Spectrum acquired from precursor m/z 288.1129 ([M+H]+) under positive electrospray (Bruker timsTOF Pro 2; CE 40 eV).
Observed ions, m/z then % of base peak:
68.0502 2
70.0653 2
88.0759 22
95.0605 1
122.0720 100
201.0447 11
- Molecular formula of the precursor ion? C10H18N5O3S+
- What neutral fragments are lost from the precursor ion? C4H9NO (morpholine) to 201.0447
- Formula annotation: C10H17N5O3S
- rdbe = 5
- Functional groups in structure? sulfonamide, morpholine
- What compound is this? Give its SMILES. O=S(=O)(NC1CCCn2ncnc21)N1CCOCC1
